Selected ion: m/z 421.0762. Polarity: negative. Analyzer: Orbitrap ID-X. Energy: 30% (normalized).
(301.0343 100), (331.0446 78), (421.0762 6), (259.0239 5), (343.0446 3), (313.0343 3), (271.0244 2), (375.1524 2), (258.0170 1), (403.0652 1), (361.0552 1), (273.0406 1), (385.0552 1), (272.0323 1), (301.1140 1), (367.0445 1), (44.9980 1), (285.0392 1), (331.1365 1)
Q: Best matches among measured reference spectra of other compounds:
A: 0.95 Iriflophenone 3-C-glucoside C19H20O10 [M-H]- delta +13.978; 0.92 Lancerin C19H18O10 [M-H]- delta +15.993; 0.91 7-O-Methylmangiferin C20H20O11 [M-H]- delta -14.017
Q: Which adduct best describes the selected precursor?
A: [M-H]-
Q: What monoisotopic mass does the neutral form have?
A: 422.0849
Q: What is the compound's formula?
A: C19H18O11
Q: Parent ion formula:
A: C19H17O11-
Q: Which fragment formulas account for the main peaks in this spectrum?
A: 343.0446 C17H11O8-, 331.0446 C16H11O8-, 313.0343 C16H9O7-, 301.0343 C15H9O7-, 259.0239 C13H7O6-
Q: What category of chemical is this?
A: Organoheterocyclic compounds > Benzopyrans > 1-benzopyrans
Q: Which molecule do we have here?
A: Isomangiferin
Q: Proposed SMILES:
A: O=c1c2cc(O)c(O)cc2oc2c(C3OC(CO)C(O)C(O)C3O)c(O)cc(O)c12
Q: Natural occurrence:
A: Iris domestica, Mangifera indica, Hypericum sikokumontanum and 51 more
